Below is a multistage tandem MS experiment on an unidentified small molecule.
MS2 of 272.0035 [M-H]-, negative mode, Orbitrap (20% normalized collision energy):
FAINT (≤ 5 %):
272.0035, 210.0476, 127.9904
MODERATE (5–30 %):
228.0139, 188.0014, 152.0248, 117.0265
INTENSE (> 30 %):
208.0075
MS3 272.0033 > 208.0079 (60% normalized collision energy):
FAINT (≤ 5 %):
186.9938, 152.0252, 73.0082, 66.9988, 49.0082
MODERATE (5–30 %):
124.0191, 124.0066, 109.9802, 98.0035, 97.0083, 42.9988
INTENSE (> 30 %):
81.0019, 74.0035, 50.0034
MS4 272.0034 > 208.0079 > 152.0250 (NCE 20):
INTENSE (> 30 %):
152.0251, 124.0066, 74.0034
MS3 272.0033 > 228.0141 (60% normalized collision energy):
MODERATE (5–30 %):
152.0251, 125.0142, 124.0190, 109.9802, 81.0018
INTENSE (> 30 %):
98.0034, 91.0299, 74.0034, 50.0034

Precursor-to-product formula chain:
C10H5ClF2N3O2- -(CHFO2)-> C9H4ClFN3- -(ClFH2)-> C9H2N3-
C10H5ClF2N3O2- -(CO2)-> C9H5ClF2N3-
Elemental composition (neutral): C10H6ClF2N3O2
Structure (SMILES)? O=C(O)c1cnn(-c2ncccc2Cl)c1C(F)F
